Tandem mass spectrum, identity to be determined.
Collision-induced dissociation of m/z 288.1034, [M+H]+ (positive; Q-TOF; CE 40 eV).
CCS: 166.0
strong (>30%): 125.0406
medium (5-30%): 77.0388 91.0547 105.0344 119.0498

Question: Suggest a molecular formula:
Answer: C16H14FNO3
Question: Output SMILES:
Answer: c1ccc2c(c1)OCC2C(=O)NCc1ccc(O)c(F)c1
